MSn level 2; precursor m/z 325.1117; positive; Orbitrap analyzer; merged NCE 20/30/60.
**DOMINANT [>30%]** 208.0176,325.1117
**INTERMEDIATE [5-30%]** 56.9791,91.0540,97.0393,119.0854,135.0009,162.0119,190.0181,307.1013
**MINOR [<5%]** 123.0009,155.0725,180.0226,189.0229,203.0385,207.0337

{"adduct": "[M+H]+", "candidate_formulas": "C17H16N4OS (-0.2 ppm), C14H17FN4O2S (-3.7 ppm), C12H20O10 (-3.8 ppm), C15H23Cl2FO2 (-4.6 ppm); 30 CHNOPSFCl formulas within 5 ppm", "formula": "C17H16N4OS", "diagnostic_ions": "91.0540 = benzyl/tropylium", "smiles": "O=C(NCCCc1ccccc1)c1csc(-c2cnccn2)n1"}
